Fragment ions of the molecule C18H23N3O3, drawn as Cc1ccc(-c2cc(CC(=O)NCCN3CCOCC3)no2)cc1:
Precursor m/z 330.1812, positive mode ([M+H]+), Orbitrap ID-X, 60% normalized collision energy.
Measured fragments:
105.070 19
114.091 32 [C6H12NO+]
117.070 29
119.049 62
123.055 100 [C6H7N2O+]
172.076 31 [C11H10NO+]
199.087 55 [C12H11N2O+]
243.113 26 [C14H15N2O2+]
